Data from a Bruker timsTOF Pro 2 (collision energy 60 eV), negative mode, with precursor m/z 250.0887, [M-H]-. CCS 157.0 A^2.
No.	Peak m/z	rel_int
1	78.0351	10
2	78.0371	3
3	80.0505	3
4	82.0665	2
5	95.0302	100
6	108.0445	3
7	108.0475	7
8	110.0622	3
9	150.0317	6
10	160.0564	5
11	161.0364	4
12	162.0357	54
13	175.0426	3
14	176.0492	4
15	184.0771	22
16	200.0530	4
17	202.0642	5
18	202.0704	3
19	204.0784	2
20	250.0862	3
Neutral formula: C13H14FNO3
Name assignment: 1-(4-fluorobenzoyl)piperidine-2-carboxylic acid
Enter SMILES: O=C(O)C1CCCCN1C(=O)c1ccc(F)cc1
